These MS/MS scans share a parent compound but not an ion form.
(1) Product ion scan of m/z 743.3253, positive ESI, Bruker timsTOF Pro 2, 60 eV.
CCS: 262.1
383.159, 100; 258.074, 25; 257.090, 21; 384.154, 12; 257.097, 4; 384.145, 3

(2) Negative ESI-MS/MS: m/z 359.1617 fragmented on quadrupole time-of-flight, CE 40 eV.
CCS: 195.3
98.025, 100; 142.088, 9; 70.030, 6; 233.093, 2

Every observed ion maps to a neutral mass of 360.1680 from 743.3253 as [2M+Na]+, 360.1690 from 359.1617 as [M-H]-.
1. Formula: C19H24N2O5
2. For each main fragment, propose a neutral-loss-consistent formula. from the [2M+Na]+ precursor, 383.159 C19H24N2NaO5+, 258.074 C12H13NNaO4+, 257.090 C12H14N2NaO3+
3. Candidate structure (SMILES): COc1ccc(N2CC(C(=O)NC3(CC(=O)O)CCCC3)CC2=O)cc1
